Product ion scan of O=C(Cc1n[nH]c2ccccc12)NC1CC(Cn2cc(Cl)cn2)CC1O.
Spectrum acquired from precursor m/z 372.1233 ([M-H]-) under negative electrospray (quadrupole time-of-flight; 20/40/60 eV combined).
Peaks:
100.9909:4[C3H2ClN2-] 101.0398:6 129.0448:4[C8H5N2-] 130.0525:2[C8H6N2-] 131.0612:70[C8H7N2-] 157.0410:21[C9H5N2O-] 372.1239:100[C18H19ClN5O2-]
CCS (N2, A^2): 189.8
